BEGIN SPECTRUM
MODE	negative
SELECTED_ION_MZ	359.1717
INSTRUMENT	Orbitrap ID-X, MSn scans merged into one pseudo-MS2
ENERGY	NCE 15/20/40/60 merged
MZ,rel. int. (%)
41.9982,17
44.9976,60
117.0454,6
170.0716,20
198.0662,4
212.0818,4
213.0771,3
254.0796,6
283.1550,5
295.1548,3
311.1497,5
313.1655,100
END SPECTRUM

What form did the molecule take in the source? [M+HCOO]-
Possible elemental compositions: C9H26N6O4S (-0.4 ppm), C10H19FN10O (+2.4 ppm), C17H22N4O2 (-2.5 ppm); 15 CHNOPSFCl formulas within 5 ppm
Elemental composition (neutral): C17H22N4O2
Which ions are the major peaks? 313.1655 C17H21N4O2-, 283.1550 C16H19N4O-, 170.0716 C10H8N3-, 117.0454 C7H5N2-, 41.9982 CNO-
What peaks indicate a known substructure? 41.9982 = cyanate
Unsaturation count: 9
Suggested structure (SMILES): N(c1cccc(C(=O)NC(CO)C(C)CC)c1)c1ncccn1
